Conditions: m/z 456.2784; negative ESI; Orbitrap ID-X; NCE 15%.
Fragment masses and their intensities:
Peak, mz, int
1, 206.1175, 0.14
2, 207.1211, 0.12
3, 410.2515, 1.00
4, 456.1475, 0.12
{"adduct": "[M+Cl]-", "candidate_formulas": "C17H37F2N9O (+0.2 ppm), C27H39N3O (-0.7 ppm), C19H43N5O3S (+0.8 ppm), C19H41ClFN7 (-1.4 ppm), C24H40FN3O2 (-3.5 ppm); 10 CHNOPSFCl formulas within 5 ppm", "formula": "C27H39N3O", "rdbe": "10", "class": "Benzenoids > Benzene and substituted derivatives > N-phenylureas", "smiles": "CC(C)c1cccc(C(C)C)c1NC(=O)NCC1(c2ccc(N(C)C)cc2)CCCC1", "name": "Nevanimibe"}
